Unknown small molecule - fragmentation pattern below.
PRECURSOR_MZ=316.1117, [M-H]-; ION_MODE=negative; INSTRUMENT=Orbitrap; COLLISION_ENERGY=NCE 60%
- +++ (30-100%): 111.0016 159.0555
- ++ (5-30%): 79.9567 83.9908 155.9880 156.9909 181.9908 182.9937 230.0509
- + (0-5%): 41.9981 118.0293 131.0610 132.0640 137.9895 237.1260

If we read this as [M-H]-, the neutral should be 316.1117 + 1.0073 = 317.1190 Da.
Accurate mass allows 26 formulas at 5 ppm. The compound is C16H19N3O2S (-2.6 ppm, 9 rings plus double bonds).
Given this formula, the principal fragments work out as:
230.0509 C12H10N2OS-, loss of C4H8NO
111.0016 C4H3N2S-, loss of C12H15NO2
83.9908 C3H2NS-, loss of C13H16N2O2
41.9981 CNO-, loss of C15H18N2OS; cyanate
Substructure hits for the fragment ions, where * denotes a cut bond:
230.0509 *Cc1cnc(NC(=O)c2cccc(C)c2)s1
111.0016 *Cc1cnc(N*)s1
83.9908 *c1cnc(*)s1
Match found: C16H19N3O2S / Cc1cccc(C(=O)Nc2ncc(CN3CCOCC3)s2)c1
